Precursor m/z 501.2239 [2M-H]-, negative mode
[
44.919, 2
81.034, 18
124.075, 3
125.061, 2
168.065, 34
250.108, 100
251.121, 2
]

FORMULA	C13H17NO4
SMILES	Cc1ccoc1C(=O)NC1CCC(C(=O)O)CC1
INSTRUMENT	Bruker timsTOF Pro 2
COLLISION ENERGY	60 eV
CCS	223.2
